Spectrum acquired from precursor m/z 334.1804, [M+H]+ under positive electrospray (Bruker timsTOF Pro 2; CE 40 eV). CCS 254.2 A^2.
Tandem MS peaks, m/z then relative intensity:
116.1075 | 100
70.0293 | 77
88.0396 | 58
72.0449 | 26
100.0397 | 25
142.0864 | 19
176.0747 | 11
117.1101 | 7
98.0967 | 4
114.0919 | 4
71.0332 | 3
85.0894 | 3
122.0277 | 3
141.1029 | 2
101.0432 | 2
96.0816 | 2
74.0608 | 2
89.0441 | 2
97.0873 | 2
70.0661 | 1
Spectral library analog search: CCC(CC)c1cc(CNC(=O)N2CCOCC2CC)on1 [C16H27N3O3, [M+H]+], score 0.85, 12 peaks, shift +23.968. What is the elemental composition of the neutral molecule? C14H27N3O4S. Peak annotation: 176.0747 C7H14NO2S+, 142.0864 C7H12NO2+, 116.1075 C6H14NO+, 100.0397 C4H6NO2+, 98.0967 C6H12N+, 88.0396 C3H6NO2+, 72.0449 C3H6NO+, 70.0293 C3H4NO+. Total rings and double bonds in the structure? 3. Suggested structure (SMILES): CCC1COCCN1C(=O)NCC1CCN(S(C)(=O)=O)CC1. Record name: 3-ethyl-N-[(1-methanesulfonylpiperidin-4-yl)methyl]morpholine-4-carboxamide.
